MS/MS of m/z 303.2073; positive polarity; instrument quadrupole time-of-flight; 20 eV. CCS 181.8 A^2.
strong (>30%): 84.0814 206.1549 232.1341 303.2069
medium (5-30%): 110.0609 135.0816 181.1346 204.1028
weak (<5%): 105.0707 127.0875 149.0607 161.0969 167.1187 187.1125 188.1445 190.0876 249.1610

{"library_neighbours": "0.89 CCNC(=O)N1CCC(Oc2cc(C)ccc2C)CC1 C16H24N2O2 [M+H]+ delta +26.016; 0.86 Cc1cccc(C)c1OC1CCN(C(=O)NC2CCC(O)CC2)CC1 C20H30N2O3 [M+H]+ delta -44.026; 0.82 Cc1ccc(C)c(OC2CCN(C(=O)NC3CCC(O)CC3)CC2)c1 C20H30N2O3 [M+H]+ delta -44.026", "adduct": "[M+H]+", "neutral_mass": "302.1994", "candidate_formulas": "C18H26N2O2 (+2.0 ppm), C16H31O3P (-3.5 ppm), C13H27ClN6 (+4.8 ppm), C13H26F4N2O (+6.3 ppm), C11H23FN8O (+7.1 ppm); 10 CHNOPSFCl formulas within 10 ppm", "formula": "C18H26N2O2", "smiles": "Cc1ccc(C)c(OC2CCN(C(=O)NCC3CC3)CC2)c1"}
